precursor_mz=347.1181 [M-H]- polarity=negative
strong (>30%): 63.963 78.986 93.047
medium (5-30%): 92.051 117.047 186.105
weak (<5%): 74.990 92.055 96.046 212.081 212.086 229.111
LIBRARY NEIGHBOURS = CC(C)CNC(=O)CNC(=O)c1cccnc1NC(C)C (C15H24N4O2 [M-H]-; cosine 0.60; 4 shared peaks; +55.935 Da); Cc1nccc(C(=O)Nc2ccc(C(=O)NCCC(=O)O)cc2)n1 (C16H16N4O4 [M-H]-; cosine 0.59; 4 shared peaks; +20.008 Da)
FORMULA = C16H20N4O3S
GROUPS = amide, sulfone, pyridine, pyrazole
SMILES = CC(C)c1c(C(=O)NC2CCS(=O)(=O)C2)cnn1-c1ccccn1
INSTRUMENT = Bruker timsTOF Pro 2
COLLISION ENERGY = 40 eV
CCS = 187.8
